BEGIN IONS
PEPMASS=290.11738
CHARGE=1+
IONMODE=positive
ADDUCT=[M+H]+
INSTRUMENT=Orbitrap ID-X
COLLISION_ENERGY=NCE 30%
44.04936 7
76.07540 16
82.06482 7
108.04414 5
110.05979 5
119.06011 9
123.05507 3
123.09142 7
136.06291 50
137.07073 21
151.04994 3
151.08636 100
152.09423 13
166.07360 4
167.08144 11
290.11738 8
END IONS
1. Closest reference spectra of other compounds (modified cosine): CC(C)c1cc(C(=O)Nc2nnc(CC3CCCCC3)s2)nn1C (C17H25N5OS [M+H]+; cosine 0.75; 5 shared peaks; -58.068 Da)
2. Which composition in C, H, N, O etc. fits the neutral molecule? C11H19N3O4S
3. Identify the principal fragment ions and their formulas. 167.08144 C8H11N2O2+, 152.09423 C8H12N2O+, 151.08636 C8H11N2O+, 137.07073 C7H9N2O+, 136.06291 C7H8N2O+, 119.06011 C7H7N2+, 76.07540 C3H10NO+, 44.04936 C2H6N+
4. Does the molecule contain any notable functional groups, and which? methoxy, sulfonamide, pyridine
5. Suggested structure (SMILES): CCNS(=O)(=O)c1cc(OC)ncc1NCCOC
6. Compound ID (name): N-ethyl-2-methoxy-5-[(2-methoxyethyl)amino]pyridine-4-sulfonamide
